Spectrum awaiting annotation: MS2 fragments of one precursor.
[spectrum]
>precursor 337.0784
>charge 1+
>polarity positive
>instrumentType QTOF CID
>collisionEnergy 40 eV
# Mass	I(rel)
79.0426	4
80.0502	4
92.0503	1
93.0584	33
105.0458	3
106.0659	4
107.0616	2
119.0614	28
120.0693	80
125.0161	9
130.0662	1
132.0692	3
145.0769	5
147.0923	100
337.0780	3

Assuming [M+H]+, subtracting the adduct gives 337.0784 - 1.0073 = 336.0711 Da for the neutral.
Taking C16H17ClN2O2S from the 110 candidates at 10 ppm (+3.6 ppm error, RDBE 9).
Assign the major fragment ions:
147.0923 C9H11N2+, loss of C7H7ClO2S
145.0769 C9H9N2+, loss of C7H9ClO2S
125.0161 C5H5N2S+, loss of C11H13ClO2
106.0659 C7H8N+, loss of C9H10ClNO2S
93.0584 C6H7N+, loss of C10H11ClNO2S
80.0502 C5H6N+, loss of C11H12ClNO2S
79.0426 C5H5N+, loss of C11H13ClNO2S
Matched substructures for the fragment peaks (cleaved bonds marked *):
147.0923 *N1CCCC1c1ccncc1
145.0769 *N1CCCC1c1ccncc1
106.0659 *CC(*)c1ccncc1
93.0584 *C(*)c1ccncc1
The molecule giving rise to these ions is O=S(=O)(Cc1cccc(Cl)c1)N1CCCC1c1ccncc1 (C16H17ClN2O2S).
